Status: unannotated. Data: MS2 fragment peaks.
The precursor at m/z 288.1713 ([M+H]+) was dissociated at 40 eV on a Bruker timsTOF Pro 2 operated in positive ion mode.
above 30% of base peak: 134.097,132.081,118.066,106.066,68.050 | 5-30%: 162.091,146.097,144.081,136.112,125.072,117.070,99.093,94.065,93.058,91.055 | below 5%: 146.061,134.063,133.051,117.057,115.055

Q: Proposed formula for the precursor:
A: C16H22N3O2+
Q: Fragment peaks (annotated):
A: 134.097 C9H12N+, 132.081 C9H10N+, 118.066 C8H8N+, 106.066 C7H8N+, 68.050 C4H6N+
Q: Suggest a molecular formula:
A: C16H21N3O2
Q: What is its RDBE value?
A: 8
Q: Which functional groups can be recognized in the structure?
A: amide; nitrile; benzene ring
Q: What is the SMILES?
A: C(C)Cc1ccccc1NC(=O)C(=O)N(C)C(C)CC#N
